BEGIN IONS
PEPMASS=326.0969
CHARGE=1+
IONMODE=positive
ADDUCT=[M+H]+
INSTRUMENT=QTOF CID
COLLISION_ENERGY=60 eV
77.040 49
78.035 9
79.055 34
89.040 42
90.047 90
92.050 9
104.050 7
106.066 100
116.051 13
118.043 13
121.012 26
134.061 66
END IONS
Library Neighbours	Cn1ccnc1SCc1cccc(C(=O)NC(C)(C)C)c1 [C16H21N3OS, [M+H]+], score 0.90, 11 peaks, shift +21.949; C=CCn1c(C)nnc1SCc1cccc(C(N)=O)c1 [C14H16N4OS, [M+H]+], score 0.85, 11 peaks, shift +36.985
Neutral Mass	325.0885
Candidate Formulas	C8H15F4N3O6 (-0.2 ppm), C13H18ClF2NO4 (+1.2 ppm), C17H15N3O2S (+3.5 ppm), C7H19ClF2N5O3P (+4.3 ppm); 66 CHNOPSFCl formulas within 10 ppm
Formula	C17H15N3O2S
Smiles	c1ccc(CSc2nnc(Cc3ccccc3)o2)cc1C(N)=O
